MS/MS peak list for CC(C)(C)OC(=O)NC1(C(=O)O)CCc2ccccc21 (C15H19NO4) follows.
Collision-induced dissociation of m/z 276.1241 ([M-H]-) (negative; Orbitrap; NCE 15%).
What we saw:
>30%: 130.065 158.060 202.050. 5-30%: 41.998 57.993 73.065 144.045 146.060 176.071 232.133 276.123. <5%: 230.118.
